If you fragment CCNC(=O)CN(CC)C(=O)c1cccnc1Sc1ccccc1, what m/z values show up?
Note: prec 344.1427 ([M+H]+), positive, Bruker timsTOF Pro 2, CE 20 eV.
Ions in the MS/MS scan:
214.033 1.00
216.030 0.06
266.096 0.02
271.090 0.20
299.085 0.45
301.083 0.03
344.143 0.31
CCS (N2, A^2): 182.2
